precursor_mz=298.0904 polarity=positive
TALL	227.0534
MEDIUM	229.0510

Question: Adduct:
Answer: [M+H-NH3]+
Question: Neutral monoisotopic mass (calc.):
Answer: 314.1089
Question: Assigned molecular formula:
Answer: C17H18N2O2S
Question: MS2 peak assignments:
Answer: 227.0534 C14H11OS+
Question: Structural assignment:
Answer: Cc1ccc(C(=O)NC(C)C(N)=O)c(Sc2ccccc2)c1
Question: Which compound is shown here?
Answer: (2S)-2-{[4-methyl-2-(phenylsulfanyl)phenyl]formamido}propanamide
Question: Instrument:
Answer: Bruker timsTOF Pro 2
Question: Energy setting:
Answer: 20 eV
Question: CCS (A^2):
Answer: 165.4
